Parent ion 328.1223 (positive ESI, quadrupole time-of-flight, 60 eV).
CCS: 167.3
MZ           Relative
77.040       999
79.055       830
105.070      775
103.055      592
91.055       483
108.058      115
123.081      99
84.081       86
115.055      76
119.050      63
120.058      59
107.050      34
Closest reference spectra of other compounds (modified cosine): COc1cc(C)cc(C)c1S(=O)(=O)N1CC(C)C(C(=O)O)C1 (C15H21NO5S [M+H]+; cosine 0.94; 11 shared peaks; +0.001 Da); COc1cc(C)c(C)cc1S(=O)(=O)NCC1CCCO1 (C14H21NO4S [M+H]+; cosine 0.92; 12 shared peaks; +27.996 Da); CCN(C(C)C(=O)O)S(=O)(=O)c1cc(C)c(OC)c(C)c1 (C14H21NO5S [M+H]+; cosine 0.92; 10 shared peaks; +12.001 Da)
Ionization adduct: [M+H]+
Best-fit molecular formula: C15H21NO5S
Formula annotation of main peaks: 123.081 C8H11O+; 105.070 C8H9+; 103.055 C8H7+; 91.055 C7H7+; 77.040 C6H5+
Which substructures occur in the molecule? carboxylic acid, methoxy, sulfonamide, benzene ring
Structure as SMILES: COc1cc(C)cc(C)c1S(=O)(=O)N(C)C1CC(C(=O)O)C1
